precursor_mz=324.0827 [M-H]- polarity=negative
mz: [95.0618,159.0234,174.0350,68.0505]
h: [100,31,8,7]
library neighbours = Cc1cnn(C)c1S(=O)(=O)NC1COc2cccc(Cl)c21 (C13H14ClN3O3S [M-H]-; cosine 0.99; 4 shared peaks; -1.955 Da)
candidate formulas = C14H16FN3O3S (+1.0 ppm), C12H18F3N3S2 (+1.7 ppm), C15H17FNO4P (+6.3 ppm), C11H18Cl2FN5O (+8.4 ppm), C12H20ClNO7 (-8.8 ppm); 64 CHNOPSFCl formulas within 10 ppm
formula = C14H16FN3O3S
precursor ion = C14H15FN3O3S-
fragments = 159.0234 C5H7N2O2S-; 95.0618 C5H7N2-
smiles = O=S(=O)(NC1c2ccc(F)cc2OC1C)c1c(C)cnn1C
instrument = Bruker timsTOF Pro 2
collision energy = 40 eV
ccs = 166.4
